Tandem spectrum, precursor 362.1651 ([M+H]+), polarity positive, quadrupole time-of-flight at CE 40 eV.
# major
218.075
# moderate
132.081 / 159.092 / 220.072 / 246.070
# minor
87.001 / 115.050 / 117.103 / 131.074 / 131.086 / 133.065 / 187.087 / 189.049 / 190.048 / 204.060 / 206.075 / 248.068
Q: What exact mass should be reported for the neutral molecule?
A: 361.1572
Q: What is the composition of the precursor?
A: C17H24N5O2S+
Q: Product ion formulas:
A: 246.070 C12H12N3OS+; 218.075 C11H12N3S+; 189.049 C10H9N2S+; 117.103 C5H13N2O+
Q: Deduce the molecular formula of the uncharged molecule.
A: C17H23N5O2S
Q: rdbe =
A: 9
Q: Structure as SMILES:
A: CCc1ccc(-c2nc(SCC(=O)NCC(=O)NC(C)C)n[nH]2)cc1
